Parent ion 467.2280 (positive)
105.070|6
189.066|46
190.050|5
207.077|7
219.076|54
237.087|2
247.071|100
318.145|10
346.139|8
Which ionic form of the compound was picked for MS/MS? [M+H]+. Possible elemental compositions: C25H30N4O5 (-1.9 ppm), C15H34ClF3N8OS (-2.1 ppm), C24H38Cl2F2O2 (-2.1 ppm), C17H38Cl2F2N6S (-3.5 ppm); 101 CHNOPSFCl formulas within 5 ppm. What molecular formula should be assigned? C25H30N4O5. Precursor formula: C25H31N4O5+. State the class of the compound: Carboxylic acids and derivatives / Amino acids, peptides, and analogues. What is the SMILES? COc1cc2ncn(CC(=O)NC(C(=O)NCCc3ccccc3)C(C)C)c(=O)c2cc1OC. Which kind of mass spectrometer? Orbitrap ID-X. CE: stepped or merged NCE 20/30/60.
